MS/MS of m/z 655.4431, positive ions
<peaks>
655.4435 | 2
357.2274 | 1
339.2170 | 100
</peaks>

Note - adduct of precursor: [2M+Na]+. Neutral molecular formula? C18H28N4O. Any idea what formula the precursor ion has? C36H56N8NaO2+. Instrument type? Bruker timsTOF Pro 2. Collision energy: stepped 20/40/60 eV. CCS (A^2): 269.9.
